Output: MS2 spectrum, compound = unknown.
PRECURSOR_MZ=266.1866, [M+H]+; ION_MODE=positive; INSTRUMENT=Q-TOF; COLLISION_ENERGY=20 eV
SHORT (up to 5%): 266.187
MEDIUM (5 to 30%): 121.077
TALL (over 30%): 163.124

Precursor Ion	C14H24N3O2+
Formula	C14H23N3O2
Rdbe	5
Smiles	n1(C(C)C)cc2c(n1)C(NC(=O)COCC)CCC2
